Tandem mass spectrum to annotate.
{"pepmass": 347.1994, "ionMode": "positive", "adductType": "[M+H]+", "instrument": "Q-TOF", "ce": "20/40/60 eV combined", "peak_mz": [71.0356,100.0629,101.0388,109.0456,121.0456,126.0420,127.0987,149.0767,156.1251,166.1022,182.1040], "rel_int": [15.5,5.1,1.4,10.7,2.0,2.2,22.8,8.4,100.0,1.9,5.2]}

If [M+H]+ is correct, the neutral compound is 347.1994 - 1.0073 = 346.1921 Da.
Accurate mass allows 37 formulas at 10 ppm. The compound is C17H23FN6O (+1.1 ppm, 9 rings plus double bonds).
Fragment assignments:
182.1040 C7H12N5O+, loss of C10H12FN
156.1251 C6H14N5+, loss of C11H10FNO
149.0767 C10H10F+, loss of C7H14N6O
127.0987 C5H11N4+, loss of C12H13FN2O
109.0456 C7H6F+, loss of C10H18N6O; fluorobenzyl
100.0629 C2H6N5+, loss of C15H18FNO
71.0356 CH3N4+, loss of C16H21FN2O
The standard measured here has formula C17H23FN6O and structure CCCCn1nnnc1CNC(=O)NCC1(c2cccc(F)c2)CC1.
